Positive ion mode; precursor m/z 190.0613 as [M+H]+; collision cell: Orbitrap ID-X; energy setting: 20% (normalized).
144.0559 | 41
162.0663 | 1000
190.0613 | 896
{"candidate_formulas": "C9H7N3O2 (+1.0 ppm), C4H10F3N3S (-3.9 ppm), C6H11ClF3N (+4.3 ppm)", "formula": "C9H7N3O2"}
